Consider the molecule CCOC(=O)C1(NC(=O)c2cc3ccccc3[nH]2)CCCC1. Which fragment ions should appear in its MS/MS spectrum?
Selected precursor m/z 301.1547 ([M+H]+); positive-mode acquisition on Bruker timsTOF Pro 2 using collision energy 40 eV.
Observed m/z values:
{"masses": [84.0812, 89.0391, 116.0501, 144.0452], "heights": [6, 9, 17, 100], "annotation": ["C5H10N+", "", "C8H6N+", "C9H6NO+"]}
